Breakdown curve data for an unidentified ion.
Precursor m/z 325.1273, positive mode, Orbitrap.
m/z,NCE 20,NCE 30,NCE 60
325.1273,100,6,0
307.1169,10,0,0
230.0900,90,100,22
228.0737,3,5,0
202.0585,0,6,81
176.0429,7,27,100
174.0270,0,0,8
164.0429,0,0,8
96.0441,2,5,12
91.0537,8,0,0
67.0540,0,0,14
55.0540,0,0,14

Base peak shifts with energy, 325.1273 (C15H16F3N4O+) first, then 176.0429 (C6H5F3N3+) at the top of the ramp.
Identify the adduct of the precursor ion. [M+H]+. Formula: C15H15F3N4O. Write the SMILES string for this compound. FC(F)(F)c1ccnc(N2CCC(COc3ccccn3)C2)n1.
